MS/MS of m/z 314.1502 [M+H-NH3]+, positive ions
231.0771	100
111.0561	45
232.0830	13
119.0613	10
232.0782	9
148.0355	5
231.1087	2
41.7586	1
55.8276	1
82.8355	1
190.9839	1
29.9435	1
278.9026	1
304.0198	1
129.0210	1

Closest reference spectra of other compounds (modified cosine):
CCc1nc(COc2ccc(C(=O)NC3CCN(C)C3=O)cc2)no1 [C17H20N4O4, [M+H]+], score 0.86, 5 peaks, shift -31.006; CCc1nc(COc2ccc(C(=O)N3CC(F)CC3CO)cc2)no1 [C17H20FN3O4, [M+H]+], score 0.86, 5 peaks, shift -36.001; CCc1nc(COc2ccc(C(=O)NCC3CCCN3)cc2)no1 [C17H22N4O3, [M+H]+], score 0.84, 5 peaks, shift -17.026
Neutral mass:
330.1692
Formulas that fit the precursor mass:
C17H22N4O3 (+0.9 ppm), C16H27ClN2O3 (-4.7 ppm), C15H29F3S2 (+9.7 ppm); 40 CHNOPSFCl formulas within 10 ppm
Which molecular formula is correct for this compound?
C17H22N4O3
Formula, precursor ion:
C17H20N3O3+
Assigned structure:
CCc1nc(COc2ccc(C(=O)NCC(N)C3CC3)cc2)no1
What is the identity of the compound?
N-(2-amino-2-cyclopropylethyl)-4-[(5-ethyl-1,2,4-oxadiazol-3-yl)methoxy]benzamide
MS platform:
Bruker timsTOF Pro 2
Collision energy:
40 eV
Collision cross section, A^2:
181.5
